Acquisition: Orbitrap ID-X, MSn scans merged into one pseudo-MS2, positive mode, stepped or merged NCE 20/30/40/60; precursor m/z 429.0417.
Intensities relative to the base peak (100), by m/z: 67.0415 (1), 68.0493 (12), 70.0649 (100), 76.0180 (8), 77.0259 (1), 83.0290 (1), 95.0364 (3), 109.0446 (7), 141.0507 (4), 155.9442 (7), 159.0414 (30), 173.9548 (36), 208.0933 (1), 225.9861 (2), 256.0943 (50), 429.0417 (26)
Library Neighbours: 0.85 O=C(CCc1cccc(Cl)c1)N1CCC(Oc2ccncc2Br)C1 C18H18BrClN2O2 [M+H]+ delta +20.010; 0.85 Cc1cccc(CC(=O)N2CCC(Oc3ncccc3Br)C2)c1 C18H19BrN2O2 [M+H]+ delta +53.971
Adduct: [M+H]+
Formula: C18H16BrF3N2O2
Smiles: O(c1ccc(Br)cn1)C1CCN(C(=O)Cc2cccc(C(F)(F)F)c2)C1
